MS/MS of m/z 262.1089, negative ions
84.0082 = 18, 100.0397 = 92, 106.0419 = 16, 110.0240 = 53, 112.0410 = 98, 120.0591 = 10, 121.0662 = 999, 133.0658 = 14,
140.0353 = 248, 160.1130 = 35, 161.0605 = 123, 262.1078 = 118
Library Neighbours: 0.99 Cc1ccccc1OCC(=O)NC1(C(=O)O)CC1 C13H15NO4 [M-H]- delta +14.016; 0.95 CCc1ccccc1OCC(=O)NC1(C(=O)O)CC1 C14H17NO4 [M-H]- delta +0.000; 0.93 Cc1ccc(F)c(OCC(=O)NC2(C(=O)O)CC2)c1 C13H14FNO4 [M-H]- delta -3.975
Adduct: [M-H]-
Formula: C14H17NO4
Precursor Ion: C14H16NO4-
Fragments: 161.0605 C10H9O2-; 160.1130 C11H14N-; 140.0353 C6H6NO3-; 121.0662 C8H9O-; 112.0410 C5H6NO2-; 110.0240 C5H4NO2-; 100.0397 C4H6NO2-
Smiles: c1c(C)ccc(C)c1OCC(=O)NC1(C(=O)O)CC1
Instrument: Bruker timsTOF Pro 2
Collision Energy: stepped 20/40/60 eV
Ccs: 167.4
